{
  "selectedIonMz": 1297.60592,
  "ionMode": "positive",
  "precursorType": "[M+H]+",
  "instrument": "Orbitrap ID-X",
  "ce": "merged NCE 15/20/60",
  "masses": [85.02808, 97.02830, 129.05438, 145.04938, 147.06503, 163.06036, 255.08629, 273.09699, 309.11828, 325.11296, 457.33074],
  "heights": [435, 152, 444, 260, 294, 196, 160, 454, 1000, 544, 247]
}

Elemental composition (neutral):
C60H96O30
Predicted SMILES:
CC1OC(OC2C(CO)OC(OCC3OC(OC(=O)C45CCC(C)(C)CC4C4=CCC6C7(C)CC(O)C(OC8OC(CO)C(O)C(O)C8O)C(C)(C(=O)O)C7CCC6(C)C4(C)CC5)C(OC4OC(CO)C(O)C(O)C4O)C(O)C3O)C(O)C2O)C(O)C(O)C1O
